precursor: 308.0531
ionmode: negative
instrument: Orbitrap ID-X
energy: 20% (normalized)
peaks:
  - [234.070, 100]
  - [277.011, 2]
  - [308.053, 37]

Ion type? [M-H]-
Q: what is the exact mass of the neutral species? 309.0606
What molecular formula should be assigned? C13H15N3O2S2
Double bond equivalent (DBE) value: 8
Propose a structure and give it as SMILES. CNC(=O)CSc1nc2sc3c(c2c(=O)[nH]1)CCCC3
